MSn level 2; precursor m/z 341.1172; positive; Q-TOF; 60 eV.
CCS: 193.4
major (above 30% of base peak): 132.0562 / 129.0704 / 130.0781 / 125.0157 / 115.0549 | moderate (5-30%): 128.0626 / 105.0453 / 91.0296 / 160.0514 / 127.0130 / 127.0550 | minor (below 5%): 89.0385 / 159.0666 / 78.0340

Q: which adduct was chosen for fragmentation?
[M+H]+
Best-matching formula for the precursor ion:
C18H18ClN4O+
Notable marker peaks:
125.0157 = chlorobenzyl
State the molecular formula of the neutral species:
C18H17ClN4O
RDB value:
12
Substructure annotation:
amide; benzene ring; pyridine; imidazole; aryl chloride
Identify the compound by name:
2-methyl-N-[(1r,3r)-3-(4-chlorophenyl)cyclobutyl]-3H-imidazo[4,5-b]pyridine-7-carboxamide
Write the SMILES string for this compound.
Cc1nc2nccc(C(=O)NC3CC(c4ccc(Cl)cc4)C3)c2[nH]1
